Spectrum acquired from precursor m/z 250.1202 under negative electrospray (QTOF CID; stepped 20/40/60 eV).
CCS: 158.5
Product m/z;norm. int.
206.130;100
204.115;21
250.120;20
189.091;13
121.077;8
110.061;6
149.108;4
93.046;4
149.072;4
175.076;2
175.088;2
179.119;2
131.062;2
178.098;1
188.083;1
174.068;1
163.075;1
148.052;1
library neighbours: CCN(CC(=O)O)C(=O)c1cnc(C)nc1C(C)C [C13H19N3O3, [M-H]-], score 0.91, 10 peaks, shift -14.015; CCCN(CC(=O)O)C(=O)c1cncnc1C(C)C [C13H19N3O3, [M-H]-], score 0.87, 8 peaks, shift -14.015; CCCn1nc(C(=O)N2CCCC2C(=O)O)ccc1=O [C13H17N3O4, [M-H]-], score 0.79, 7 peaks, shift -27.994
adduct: [M-H]-
neutral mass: 251.1270
candidate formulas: C12H17N3O3 (+1.9 ppm), C10H22NO4P (-4.7 ppm), C11H22ClNO3 (-5.4 ppm), C10H14FN7 (-7.9 ppm); 9 CHNOPSFCl formulas within 10 ppm
formula: C12H17N3O3
precursor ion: C12H16N3O3-
fragments: 206.130 C11H16N3O-; 204.115 C11H14N3O-; 121.077 C7H9N2-
smiles: CC(C)c1ncncc1C(=O)N(C)C(C)C(=O)O
